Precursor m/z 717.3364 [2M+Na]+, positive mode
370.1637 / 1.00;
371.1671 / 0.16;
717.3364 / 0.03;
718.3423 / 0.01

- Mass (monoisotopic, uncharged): 347.1733
- Which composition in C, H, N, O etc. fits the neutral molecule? C19H25NO5
- Annotate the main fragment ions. 370.1637 C19H25NNaO5+
- Instrument: Bruker timsTOF Pro 2
- CE: 20 eV
- Collision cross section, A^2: 262.6
